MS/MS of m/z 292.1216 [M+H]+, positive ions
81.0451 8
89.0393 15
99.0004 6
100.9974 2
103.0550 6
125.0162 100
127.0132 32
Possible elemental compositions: C12H21NO5S (+1.0 ppm), C15H18ClN3O (+1.7 ppm), C8H15ClFN9 (+7.0 ppm), C10H20F3NO3S (+9.4 ppm), C12H22ClN3OS (-9.9 ppm); 30 CHNOPSFCl formulas within 10 ppm. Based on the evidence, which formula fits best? C15H18ClN3O. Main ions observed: 125.0162 C7H6Cl+, 89.0393 C7H5+, 81.0451 C4H5N2+. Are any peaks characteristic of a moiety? 125.0162 = chlorobenzyl. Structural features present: amide, benzene ring, pyrazole, aryl chloride. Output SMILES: CC(C)(Cc1cccc(Cl)c1)C(=O)NCc1cc[nH]n1. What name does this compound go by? 3-(3-chlorophenyl)-2,2-dimethyl-N-[(1H-pyrazol-3-yl)methyl]propanamide. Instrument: Bruker timsTOF Pro 2. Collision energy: 60 eV. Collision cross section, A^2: 160.9.
